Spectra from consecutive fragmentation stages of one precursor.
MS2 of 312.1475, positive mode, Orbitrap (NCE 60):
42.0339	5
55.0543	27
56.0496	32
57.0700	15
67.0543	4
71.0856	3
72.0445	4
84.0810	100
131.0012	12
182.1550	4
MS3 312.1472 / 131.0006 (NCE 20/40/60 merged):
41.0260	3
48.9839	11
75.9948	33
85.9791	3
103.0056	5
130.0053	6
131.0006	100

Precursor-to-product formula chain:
C15H23ClN3O2+, minus C11H19NO gives C4H4ClN2O+
Question: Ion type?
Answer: [M+H]+
Question: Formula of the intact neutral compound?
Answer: C15H22ClN3O2
Question: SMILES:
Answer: c1(OC2CCN(C(=O)CC(C)(C)C)CC2)ncc(Cl)cn1
